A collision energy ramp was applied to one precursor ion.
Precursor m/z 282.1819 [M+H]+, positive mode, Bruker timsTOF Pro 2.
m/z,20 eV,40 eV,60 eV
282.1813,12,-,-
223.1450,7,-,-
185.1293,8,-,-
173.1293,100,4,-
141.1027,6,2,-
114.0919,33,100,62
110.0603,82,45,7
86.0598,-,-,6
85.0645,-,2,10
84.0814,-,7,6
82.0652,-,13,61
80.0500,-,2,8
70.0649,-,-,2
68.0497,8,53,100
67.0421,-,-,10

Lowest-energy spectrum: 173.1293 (C8H17N2O2+) on top. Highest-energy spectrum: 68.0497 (C4H6N+) on top.
FORMULA: C14H23N3O3
SMILES: CNC(=O)C1(COC)CCCN1Cc1c(C)noc1C
